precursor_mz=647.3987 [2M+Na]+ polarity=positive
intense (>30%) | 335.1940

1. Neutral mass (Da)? 312.2049
2. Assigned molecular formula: C16H28N2O4
3. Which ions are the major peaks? 335.1940 C16H28N2NaO4+
4. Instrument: Bruker timsTOF Pro 2
5. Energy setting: 20/40/60 eV combined
6. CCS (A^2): 254.8
